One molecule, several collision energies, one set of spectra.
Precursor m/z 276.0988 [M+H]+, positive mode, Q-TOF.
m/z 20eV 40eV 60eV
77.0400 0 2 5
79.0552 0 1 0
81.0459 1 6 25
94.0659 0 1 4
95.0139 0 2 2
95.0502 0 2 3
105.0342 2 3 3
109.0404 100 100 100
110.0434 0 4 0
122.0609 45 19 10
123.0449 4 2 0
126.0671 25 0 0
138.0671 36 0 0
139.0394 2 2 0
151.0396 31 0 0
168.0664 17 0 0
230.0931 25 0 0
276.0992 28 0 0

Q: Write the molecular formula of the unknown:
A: C13H13N3O4
Q: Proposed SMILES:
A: Cc1ncc(C(=O)N2CCc3occc3C2C(=O)O)[nH]1
